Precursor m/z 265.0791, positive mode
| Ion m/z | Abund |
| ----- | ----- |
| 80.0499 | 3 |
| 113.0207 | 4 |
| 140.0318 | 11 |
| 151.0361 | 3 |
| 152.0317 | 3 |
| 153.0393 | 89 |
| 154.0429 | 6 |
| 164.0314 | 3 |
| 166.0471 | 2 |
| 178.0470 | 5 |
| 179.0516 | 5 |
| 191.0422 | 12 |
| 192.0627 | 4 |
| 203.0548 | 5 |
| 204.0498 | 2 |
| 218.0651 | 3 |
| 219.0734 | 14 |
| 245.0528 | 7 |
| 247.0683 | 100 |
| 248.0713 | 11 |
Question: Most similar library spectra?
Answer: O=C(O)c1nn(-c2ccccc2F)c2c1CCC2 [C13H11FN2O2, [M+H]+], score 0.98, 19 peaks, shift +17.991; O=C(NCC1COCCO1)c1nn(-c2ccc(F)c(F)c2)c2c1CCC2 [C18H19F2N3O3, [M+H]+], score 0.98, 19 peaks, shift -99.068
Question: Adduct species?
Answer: [M+H]+
Question: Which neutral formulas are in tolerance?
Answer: C5H12ClF3N6O (+1.9 ppm), C13H10F2N2O2 (+3.0 ppm), C12H15ClF2O2 (-3.9 ppm), C5H15ClF2N6S (-6.5 ppm), C8H13FN4O3S (+9.8 ppm); 29 CHNOPSFCl formulas within 10 ppm
Question: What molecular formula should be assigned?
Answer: C13H10F2N2O2
Question: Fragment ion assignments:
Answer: 247.0683 C13H9F2N2O+, 219.0734 C12H9F2N2+, 203.0548 C12H7F2N+, 191.0422 C10H5F2N2+, 113.0207 C6H3F2+
Question: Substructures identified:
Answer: carboxylic acid, benzene ring, pyrazole, aryl fluoride
Question: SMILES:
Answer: OC(=O)c1nn(-c2cccc(F)c2F)c2c1CCC2
Question: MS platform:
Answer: Bruker timsTOF Pro 2
Question: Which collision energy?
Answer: 40 eV
Question: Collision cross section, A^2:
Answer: 154.7
